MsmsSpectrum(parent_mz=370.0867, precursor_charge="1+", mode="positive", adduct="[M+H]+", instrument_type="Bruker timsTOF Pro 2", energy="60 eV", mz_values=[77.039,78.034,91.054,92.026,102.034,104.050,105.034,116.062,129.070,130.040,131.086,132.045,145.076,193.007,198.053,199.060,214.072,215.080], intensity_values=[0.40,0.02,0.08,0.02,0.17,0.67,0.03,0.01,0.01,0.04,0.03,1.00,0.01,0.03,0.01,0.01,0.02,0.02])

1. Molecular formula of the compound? C18H15N3O4S
2. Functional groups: ester, benzene ring, thiophene, pyrimidine
3. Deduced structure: CCOC(=O)c1sc2ncn(Cc3nc4ccccc4o3)c(=O)c2c1C
